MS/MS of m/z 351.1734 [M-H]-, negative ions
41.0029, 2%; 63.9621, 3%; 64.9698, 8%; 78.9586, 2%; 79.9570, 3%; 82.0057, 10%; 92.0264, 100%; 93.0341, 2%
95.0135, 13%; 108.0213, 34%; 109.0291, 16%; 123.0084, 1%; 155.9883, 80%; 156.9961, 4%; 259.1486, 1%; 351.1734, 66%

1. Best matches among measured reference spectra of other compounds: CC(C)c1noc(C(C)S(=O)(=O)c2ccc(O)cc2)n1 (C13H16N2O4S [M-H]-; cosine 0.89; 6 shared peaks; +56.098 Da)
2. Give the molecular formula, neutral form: C18H28N2O3S
3. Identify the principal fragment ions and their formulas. 156.9961 C6H5O3S-, 155.9883 C6H4O3S-, 92.0264 C6H4O-, 64.9698 HO2S-, 63.9621 O2S-
4. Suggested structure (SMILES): CC1CCN(CCC2CCCN2S(=O)(=O)c2cccc(O)c2)CC1
5. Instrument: Orbitrap ID-X
6. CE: NCE 45%
